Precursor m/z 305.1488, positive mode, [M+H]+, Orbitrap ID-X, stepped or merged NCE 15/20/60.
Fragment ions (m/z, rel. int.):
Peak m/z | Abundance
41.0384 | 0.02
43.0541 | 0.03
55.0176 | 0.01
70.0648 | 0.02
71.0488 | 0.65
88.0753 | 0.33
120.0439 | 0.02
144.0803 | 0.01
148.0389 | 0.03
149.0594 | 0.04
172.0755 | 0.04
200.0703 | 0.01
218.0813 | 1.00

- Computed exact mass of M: 304.1423
- MS2 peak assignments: 218.0813 C12H12NO3+, 88.0753 C4H10NO+, 71.0488 C4H7O+
- MolecularFormula: C16H20N2O4
- SMILES: c1cccc(C(=O)N2CCOCC2)c1NC(=O)C1CCCO1
